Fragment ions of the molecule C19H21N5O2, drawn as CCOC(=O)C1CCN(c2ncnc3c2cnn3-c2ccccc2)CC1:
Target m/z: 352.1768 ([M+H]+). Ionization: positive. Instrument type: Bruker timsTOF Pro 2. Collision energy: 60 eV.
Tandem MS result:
intense (above 30% of base peak): [168.056 170.072 197.083 224.094 250.109 324.146]
moderate (5-30%): [109.076 116.050 143.061 185.083 195.067 196.077 223.095 236.096 261.113 278.140]
